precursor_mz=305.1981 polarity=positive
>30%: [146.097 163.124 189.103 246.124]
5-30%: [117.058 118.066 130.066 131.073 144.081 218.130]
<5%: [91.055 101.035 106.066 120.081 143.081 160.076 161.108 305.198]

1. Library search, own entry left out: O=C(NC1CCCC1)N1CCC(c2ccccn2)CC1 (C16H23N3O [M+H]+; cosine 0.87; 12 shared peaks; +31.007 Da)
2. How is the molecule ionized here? [M+H]+
3. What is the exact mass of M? 304.1899
4. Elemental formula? C16H24N4O2
5. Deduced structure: CC(C)NC(=O)CNC(=O)N1CCC(c2ccccn2)CC1
6. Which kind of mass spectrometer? Bruker timsTOF Pro 2
7. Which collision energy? 20/40/60 eV combined
8. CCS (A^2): 169.4
